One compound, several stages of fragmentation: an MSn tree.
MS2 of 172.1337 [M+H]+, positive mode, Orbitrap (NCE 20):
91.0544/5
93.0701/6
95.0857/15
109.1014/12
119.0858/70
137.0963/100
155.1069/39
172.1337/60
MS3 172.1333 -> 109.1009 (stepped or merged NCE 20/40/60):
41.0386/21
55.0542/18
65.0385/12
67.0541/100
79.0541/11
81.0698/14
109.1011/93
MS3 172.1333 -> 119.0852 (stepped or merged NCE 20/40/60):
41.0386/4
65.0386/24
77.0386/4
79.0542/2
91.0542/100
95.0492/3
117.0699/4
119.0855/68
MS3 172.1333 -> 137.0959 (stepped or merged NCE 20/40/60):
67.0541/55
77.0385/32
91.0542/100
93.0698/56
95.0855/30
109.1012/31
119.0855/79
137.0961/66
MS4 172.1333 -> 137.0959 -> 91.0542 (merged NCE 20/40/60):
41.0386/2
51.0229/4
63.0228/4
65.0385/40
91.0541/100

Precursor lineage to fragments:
C9H18NO2+ -(CH5NO2)-> C8H13+
C9H18NO2+ -(H7NO2)-> C9H11+
C9H18NO2+ -(H5NO)-> C9H13O+ -(C2H6O)-> C7H7+
1. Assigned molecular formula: C9H17NO2
2. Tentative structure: NC1CCCCC1CCC(=O)O
